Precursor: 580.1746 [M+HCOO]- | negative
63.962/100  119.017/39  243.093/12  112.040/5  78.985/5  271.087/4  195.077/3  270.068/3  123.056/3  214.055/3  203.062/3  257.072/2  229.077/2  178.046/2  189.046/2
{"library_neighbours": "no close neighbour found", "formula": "C23H29F4N3O5S", "precursor_ion": "C24H30F4N3O7S-", "smiles": "CCC(NC(=O)C(CS(=O)(=O)CC1CC1)NC(c1ccc(F)cc1)C(F)(F)F)C(=O)C(=O)NC1CC1", "instrument": "Orbitrap ID-X", "collision_energy": "60% (normalized)"}
